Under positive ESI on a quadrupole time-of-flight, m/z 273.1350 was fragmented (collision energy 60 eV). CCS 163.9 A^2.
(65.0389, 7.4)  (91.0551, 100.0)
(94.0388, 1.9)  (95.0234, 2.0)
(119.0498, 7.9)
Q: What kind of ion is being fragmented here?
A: [M+H]+
Q: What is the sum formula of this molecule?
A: C14H16N4O2
Q: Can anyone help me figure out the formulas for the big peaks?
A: 119.0498 C8H7O+; 91.0551 C7H7+
Q: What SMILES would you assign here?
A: Cc1ccccc1C(=O)NCCNC(=O)c1ccn[nH]1
Q: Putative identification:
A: 2-methyl-N-{2-[(1H-pyrazol-5-yl)formamido]ethyl}benzamide
